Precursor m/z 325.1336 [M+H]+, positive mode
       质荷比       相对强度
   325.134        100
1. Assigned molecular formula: C22H16N2O
2. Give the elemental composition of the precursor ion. C22H17N2O+
3. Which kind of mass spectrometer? Orbitrap ID-X
4. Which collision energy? NCE 20
